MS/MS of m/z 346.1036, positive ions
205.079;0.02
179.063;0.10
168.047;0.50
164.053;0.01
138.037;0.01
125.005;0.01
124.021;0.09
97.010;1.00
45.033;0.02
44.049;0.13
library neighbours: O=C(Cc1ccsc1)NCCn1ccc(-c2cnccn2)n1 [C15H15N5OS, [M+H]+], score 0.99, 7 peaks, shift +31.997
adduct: [M+H]+
neutral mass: 345.0970
formula: C17H19N3OS2
fragments: 168.047 C8H10NOS+; 97.010 C5H5S+; 44.049 C2H6N+
rdbe: 10
smiles: Cc1nn(CCNC(=O)Cc2ccsc2)c(C)c1-c1cccs1
instrument: Orbitrap ID-X
collision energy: NCE 60
